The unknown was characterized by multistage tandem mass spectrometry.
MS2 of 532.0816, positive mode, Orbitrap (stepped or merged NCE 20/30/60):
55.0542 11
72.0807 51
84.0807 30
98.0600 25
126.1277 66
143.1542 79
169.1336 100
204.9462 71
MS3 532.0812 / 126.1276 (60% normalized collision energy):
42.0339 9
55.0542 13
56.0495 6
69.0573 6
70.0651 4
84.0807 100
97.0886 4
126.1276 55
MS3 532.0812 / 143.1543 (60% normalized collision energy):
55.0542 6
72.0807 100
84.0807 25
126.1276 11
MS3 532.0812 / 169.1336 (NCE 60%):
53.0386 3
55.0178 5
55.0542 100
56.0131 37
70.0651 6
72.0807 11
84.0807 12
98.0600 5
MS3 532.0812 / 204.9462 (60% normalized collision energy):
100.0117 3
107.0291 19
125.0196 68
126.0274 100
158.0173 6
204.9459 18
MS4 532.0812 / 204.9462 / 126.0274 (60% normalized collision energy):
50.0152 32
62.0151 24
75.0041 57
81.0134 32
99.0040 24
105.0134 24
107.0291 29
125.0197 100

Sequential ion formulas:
C20H25BrF2N5O3S+, minus C12H9BrF2N4O3S gives C8H16N+
C20H25BrF2N5O3S+, minus C12H6BrF2N3O3S gives C8H19N2+
C20H25BrF2N5O3S+, minus C11H8BrF2N3O2S gives C9H17N2O+
C20H25BrF2N5O3S+, minus C13H21N5O3S gives C7H4BrF2+, minus Br gives C7H4F2+
Question: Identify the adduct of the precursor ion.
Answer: [M+H]+
Question: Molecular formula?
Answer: C20H24BrF2N5O3S
Question: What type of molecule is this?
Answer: Thiazoles
Question: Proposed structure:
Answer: NC(=O)c1c(OCc2c(F)cc(Br)cc2F)nsc1NC(=O)NCCCCN1CCCC1
